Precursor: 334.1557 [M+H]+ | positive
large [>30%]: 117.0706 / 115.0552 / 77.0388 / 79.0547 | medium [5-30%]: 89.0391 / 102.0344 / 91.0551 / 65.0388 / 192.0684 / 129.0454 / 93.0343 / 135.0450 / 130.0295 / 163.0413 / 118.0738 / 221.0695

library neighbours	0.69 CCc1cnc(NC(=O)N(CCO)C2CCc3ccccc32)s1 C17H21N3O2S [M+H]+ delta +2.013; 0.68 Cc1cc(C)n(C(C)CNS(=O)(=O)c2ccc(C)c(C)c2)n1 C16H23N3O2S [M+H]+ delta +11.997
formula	C20H19N3O2
fragments	192.0684 C13H8N2+, 130.0295 C8H4NO+, 129.0454 C8H5N2+, 93.0343 C6H5O+, 79.0547 C6H7+, 77.0388 C6H5+, 65.0388 C5H5+
smiles	c12ccccc1c(C(=O)N(CC)C1CC1)nn(-c1ccccc1)c2=O
instrument	Bruker timsTOF Pro 2
collision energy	60 eV
ccs	178.8
